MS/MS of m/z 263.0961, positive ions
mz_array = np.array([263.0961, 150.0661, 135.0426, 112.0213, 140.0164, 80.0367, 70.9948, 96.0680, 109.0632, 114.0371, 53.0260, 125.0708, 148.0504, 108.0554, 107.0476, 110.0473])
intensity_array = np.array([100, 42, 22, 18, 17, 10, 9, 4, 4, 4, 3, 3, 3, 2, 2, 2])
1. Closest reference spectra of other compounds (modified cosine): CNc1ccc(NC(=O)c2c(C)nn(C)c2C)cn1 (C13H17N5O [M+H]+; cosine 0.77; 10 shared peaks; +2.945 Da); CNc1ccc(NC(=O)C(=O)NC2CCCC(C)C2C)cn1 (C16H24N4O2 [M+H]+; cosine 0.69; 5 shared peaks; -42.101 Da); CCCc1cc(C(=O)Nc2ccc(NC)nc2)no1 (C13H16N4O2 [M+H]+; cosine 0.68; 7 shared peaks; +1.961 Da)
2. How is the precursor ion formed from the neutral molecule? [M+H]+
3. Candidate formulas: C12H14N4OS (0.0 ppm), C12H20ClO2P (-0.5 ppm), C10H16FN2O3P (+2.2 ppm); 12 CHNOPSFCl formulas within 5 ppm
4. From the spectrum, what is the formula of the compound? C12H14N4OS
5. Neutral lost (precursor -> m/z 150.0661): C5H7NS
6. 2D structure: CNc1ccc(NC(=O)c2sc(C)nc2C)cn1
7. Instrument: Orbitrap ID-X, MSn scans merged into one pseudo-MS2
8. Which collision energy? NCE 20/30/40/45/60 merged
